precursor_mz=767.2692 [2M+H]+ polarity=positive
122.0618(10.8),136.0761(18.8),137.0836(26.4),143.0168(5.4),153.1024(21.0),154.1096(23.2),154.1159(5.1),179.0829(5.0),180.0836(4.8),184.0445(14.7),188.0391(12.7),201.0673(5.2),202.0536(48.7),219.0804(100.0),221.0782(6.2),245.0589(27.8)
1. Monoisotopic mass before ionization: 383.1315
2. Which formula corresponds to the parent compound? C17H22FN3O4S
3. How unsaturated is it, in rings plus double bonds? 8
4. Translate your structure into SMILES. CNC(=O)C1CCS(=O)(=O)C12CN(C(=O)NCCc1cccc(F)c1)C2
5. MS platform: Bruker timsTOF Pro 2
6. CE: 60 eV
7. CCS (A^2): 263.8
